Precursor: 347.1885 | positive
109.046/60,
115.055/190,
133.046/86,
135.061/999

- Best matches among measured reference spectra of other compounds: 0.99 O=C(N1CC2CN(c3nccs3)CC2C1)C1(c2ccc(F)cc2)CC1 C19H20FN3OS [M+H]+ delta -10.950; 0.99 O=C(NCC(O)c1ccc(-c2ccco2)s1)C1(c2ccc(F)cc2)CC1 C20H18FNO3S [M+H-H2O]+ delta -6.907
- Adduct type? [M+H]+
- Composition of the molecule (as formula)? C18H23FN4O2
- Key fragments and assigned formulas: 135.061 C9H8F+, 133.046 C9H6F+, 109.046 C7H6F+
- Propose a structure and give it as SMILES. CCn1c(C2CC(OC)CN2CC=Cc2ccc(F)cc2)n[nH]c1=O
- Instrument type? Bruker timsTOF Pro 2
- Which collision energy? 40 eV
- Collision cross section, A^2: 185.8
